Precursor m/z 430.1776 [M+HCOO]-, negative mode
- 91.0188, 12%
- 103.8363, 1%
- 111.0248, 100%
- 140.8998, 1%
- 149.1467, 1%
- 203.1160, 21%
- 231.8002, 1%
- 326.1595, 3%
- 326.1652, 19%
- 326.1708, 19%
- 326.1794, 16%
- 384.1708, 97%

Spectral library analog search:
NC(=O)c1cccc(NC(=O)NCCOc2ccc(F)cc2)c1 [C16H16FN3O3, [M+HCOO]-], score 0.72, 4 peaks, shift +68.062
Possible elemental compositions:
C21H24FN3O3 (-2.0 ppm), C19H24ClN7 (+3.2 ppm), C16H30ClF2N3OS (+7.2 ppm), C16H24FN5O5 (+8.4 ppm); 75 CHNOPSFCl formulas within 10 ppm
Write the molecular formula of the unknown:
C21H24FN3O3
What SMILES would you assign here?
CN1CCN(C(=O)c2ccc(CNC(=O)COc3ccc(F)cc3)cc2)CC1
MS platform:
Bruker timsTOF Pro 2
Which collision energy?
20/40/60 eV combined
CCS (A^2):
202.3
